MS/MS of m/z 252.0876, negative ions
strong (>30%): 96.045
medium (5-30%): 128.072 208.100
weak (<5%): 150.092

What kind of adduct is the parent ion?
[M-H]-
Identify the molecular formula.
C12H15NO5
Main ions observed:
208.100 C11H14NO3-, 128.072 C6H10NO2-, 96.045 C5H6NO-
SMILES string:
O=C(O)c1ccc(CNC(=O)C2CCCOC2)o1
Instrument:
Bruker timsTOF Pro 2
Which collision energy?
stepped 20/40/60 eV
CCS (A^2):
167.2
